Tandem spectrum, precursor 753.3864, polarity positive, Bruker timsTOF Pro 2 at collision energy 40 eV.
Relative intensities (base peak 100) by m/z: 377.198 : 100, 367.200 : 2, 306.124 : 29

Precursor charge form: [2M+H]+
Provide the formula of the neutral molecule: C22H24N4O2
Rings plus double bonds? 13
Substructure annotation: amide; aniline nitrogen; benzene ring; pyridine; pyrrolidine; pyrimidine
Connectivity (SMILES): Cc1c(NCc2cc(=O)n3cccc(C)c3n2)cccc1C(=O)N1CCCC1
